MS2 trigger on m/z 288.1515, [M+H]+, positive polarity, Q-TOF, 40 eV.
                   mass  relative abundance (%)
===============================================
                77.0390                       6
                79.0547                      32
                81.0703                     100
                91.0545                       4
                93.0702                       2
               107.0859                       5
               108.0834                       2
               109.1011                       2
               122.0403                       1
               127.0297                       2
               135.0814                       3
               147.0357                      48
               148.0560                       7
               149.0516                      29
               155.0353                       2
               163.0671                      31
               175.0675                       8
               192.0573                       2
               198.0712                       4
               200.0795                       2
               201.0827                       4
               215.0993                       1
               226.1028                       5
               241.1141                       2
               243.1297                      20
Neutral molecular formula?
C16H18FN3O
Report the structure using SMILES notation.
C1CCCC2C1CC(C(N)=O)N2c1cccc(F)c1C#N
